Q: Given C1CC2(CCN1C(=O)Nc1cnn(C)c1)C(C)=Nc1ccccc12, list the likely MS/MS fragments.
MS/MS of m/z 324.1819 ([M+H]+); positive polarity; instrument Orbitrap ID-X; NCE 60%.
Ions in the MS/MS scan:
x: 124.0507; ab: 0.26; label: C5H6N3O+ / x: 156.0809; ab: 0.28; label: C11H10N+ / x: 157.0888; ab: 0.75; label: C11H11N+ / x: 158.0966; ab: 0.32; label: C11H12N+ / x: 168.0811; ab: 1.00; label: C12H10N+ / x: 169.0889; ab: 0.99; label: C12H11N+ / x: 172.1124; ab: 0.30; label: C12H14N+ / x: 184.1124; ab: 0.48; label: C13H14N+
